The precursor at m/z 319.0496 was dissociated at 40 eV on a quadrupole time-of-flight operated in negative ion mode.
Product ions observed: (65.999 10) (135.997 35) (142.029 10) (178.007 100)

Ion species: [M-H]-. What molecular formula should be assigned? C15H13ClN2O4. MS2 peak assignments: 178.007 C9H5ClNO-, 142.029 C9H4NO-, 65.999 C3NO-. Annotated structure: O=C(O)C1CCN(C(=O)c2cc(-c3cccc(Cl)c3)on2)C1.
